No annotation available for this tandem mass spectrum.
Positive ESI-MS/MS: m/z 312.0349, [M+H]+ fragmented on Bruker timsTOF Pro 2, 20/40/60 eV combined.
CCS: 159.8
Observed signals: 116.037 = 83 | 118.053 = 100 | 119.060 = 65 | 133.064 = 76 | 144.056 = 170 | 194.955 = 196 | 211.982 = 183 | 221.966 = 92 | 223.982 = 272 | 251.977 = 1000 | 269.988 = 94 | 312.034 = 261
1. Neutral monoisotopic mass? 311.0269
2. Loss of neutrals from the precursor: C3H6 (propene) to 269.988
3. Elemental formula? C12H14BrN3O2
4. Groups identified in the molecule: amide; pyridine; aryl bromide
5. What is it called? N-{4-bromo-1H-pyrrolo[2,3-c]pyridin-5-yl}-2-(propan-2-yloxy)acetamide
6. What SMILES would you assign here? CC(C)OCC(=O)Nc1ncc2[nH]ccc2c1Br
